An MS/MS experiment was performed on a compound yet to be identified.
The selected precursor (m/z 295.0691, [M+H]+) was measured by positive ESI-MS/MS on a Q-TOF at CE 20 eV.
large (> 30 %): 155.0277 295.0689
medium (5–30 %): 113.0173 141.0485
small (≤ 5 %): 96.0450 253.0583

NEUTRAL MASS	294.0609
FRAGMENTS	253.0583 C10H13N4S2+; 155.0277 C6H7N2OS+; 141.0485 C6H9N2S+; 113.0173 C4H5N2S+
NEUTRAL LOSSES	C2H2O (ketene) to 253.0583
FORMULA	C12H14N4OS2
GROUPS	amide, thioether, imidazole, thiazole
SMILES	C1CC1n1ccnc1SCc1csc(NC(C)=O)n1
